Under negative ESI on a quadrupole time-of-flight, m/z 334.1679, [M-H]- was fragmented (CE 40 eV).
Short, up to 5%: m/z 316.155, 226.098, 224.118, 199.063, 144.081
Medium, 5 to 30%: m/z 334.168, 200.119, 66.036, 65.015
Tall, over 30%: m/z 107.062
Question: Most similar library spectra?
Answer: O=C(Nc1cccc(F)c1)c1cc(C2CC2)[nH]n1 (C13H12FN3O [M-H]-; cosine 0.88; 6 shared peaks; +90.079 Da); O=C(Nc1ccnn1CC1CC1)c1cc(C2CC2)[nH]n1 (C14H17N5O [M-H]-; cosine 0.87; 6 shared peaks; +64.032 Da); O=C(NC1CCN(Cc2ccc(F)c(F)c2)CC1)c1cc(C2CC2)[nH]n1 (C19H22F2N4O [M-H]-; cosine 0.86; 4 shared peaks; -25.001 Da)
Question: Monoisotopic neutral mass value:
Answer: 335.1746
Question: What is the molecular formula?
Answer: C19H21N5O
Question: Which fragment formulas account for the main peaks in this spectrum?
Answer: 200.119 C12H14N3-, 107.062 C6H7N2-, 65.015 C3HN2-
Question: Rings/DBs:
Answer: 12
Question: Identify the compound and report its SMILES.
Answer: c1(-n2nc(C)cc2NC(=O)c2cc(C3CC3)[nH]n2)cc(C)cc(C)c1
